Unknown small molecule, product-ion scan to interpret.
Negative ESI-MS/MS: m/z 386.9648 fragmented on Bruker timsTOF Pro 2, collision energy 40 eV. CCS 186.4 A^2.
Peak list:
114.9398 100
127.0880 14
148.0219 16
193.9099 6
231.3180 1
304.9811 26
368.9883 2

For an [M+HCOO]- ion, the uncharged species has mass 386.9648 - 44.9982 = 341.9666 Da.
Note: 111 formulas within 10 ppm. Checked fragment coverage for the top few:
C10H12Cl2N2O3S2 -0.1 ppm, 98%
C9H12ClN2O4PS2 +0.4 ppm, 98%
C11H5Cl2FN6S +2.5 ppm, 90%
C11H7ClF4N2S2 -2.7 ppm, 90%
C7H10Cl2F2N2O5S +3.0 ppm, 98%
Result: C10H12Cl2N2O3S2 (-0.1 ppm, RDBE 5). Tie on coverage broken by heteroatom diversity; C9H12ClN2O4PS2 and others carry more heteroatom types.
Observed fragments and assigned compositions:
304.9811 C10H10ClN2O3S2-, loss of CH3ClO2
127.0880 C6H11N2O-, loss of C5H2Cl2O4S2
114.9398 C4ClS-, loss of C7H13ClN2O5S
Candidate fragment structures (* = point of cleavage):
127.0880 *N1CCC(C(=O)NC)C1
Conclusion: 1-[(2,5-dichlorothiophen-3-yl)sulfonyl]-N-methylpyrrolidine-3-carboxamide, C10H12Cl2N2O3S2, CNC(=O)C1CCN(S(=O)(=O)c2cc(Cl)sc2Cl)C1.
